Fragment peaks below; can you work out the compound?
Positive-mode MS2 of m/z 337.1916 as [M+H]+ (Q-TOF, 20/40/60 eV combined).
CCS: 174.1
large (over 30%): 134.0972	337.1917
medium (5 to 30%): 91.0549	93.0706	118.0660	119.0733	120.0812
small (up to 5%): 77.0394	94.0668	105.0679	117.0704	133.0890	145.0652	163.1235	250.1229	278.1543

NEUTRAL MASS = 336.1838
FORMULA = C21H24N2O2
GROUPS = amide; aniline nitrogen; benzene ring; furan
SMILES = CC(C(=O)N(C)Cc1cccc(N(C)C)c1)c1cc2ccccc2o1
NAME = 2-(1-benzofuran-2-yl)-N-{[3-(dimethylamino)phenyl]methyl}-N-methylpropanamide
